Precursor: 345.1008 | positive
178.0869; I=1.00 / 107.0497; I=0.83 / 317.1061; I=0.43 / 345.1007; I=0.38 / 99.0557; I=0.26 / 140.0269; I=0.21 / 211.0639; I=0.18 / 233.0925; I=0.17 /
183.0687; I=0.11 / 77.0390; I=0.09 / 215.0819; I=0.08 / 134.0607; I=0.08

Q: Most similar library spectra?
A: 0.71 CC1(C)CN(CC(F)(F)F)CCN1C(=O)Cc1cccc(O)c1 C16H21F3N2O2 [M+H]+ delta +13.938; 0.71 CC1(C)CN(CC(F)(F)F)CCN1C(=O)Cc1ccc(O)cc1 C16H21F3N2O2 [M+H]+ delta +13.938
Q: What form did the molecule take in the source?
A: [M+H]+
Q: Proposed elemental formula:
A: C18H17ClN2O3
Q: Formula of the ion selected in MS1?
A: C18H18ClN2O3+
Q: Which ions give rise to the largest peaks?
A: 317.1061 C17H18ClN2O2+, 233.0925 C12H13N2O3+, 211.0639 C10H12ClN2O+, 183.0687 C9H12ClN2+, 178.0869 C10H12NO2+, 140.0269 C7H7ClN+, 107.0497 C7H7O+, 99.0557 C4H7N2O+
Q: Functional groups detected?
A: amide, lactam, phenol, benzene ring, piperazine, aryl chloride
Q: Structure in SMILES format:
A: Clc1ccccc1C1C(=O)NCCN1C(=O)Cc1cccc(O)c1
Q: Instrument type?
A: Bruker timsTOF Pro 2
Q: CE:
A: stepped 20/40/60 eV
Q: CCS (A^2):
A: 177.6
